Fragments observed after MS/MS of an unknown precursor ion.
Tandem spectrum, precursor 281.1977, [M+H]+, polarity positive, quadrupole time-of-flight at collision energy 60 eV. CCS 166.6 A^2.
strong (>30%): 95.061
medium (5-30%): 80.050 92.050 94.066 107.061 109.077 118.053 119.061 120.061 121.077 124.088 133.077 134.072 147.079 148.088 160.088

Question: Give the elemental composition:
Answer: C14H24N4O2
Question: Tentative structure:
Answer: CCC(COC)NC1CCC(=O)NC1c1ccnn1C
